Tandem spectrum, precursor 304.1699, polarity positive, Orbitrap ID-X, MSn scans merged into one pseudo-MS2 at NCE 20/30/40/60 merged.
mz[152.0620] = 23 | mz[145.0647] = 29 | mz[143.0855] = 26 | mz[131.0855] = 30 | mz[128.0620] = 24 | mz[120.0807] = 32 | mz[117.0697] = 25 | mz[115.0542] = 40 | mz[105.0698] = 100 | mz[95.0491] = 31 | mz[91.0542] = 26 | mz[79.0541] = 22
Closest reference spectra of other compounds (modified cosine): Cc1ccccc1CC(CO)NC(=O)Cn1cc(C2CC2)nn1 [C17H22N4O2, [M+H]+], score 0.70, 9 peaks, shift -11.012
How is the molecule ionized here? [M+H]+
exact_mass_neutral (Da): 303.1623
Provide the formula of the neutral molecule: C21H21NO
Product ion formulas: 152.0620 C12H8+; 145.0647 C10H9O+; 143.0855 C11H11+; 131.0855 C10H11+; 128.0620 C10H8+; 117.0697 C9H9+; 115.0542 C9H7+; 91.0542 C7H7+
Mass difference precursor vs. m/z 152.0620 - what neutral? C9H14NO
Assigned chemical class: Organoheterocyclic compounds > Piperidines > Piperidinones
Proposed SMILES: Cc1ccc(C=C2CNCC(=Cc3ccc(C)cc3)C2=O)cc1
What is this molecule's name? Ubiquitin Isopeptidase Inhibitor II, F6
